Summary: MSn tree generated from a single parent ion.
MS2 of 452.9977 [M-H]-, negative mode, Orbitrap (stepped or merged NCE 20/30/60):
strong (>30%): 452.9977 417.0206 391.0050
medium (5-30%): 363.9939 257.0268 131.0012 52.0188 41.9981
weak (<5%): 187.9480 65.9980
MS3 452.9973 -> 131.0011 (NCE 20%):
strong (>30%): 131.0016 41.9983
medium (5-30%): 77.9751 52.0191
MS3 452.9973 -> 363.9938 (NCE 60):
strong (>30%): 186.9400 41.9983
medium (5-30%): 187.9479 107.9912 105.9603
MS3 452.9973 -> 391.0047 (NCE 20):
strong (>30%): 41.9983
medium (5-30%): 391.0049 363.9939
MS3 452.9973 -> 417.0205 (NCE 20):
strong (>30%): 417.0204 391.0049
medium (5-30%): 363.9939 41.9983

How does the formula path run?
C18H14ClN2O6S2- -(C14H10O5S2)-> C4H4ClN2O-
C18H14ClN2O6S2- -(ClH)-> C18H13N2O6S2-
{"formula": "C18H15ClN2O6S2", "name": "Sitaxsentan", "smiles": "Cc1cc2c(cc1CC(=O)c1sccc1S(=O)(=O)Nc1onc(C)c1Cl)OCO2"}
